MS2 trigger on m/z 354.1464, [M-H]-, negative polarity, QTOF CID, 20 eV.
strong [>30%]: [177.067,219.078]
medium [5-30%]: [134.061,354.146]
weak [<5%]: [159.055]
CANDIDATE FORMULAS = C19H21N3O4 (+1.3 ppm), C17H26NO5P (-3.3 ppm), C9H19F6N7O (-5.2 ppm), C19H22ClN5 (-7.6 ppm), C12H26N3O7P (+8.0 ppm); 60 CHNOPSFCl formulas within 10 ppm
FORMULA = C19H21N3O4
PRECURSOR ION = C19H20N3O4-
SMILES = CC(=O)N1CC(C(=O)NCc2c(C)cc(C)[nH]c2=O)Oc2ccccc21
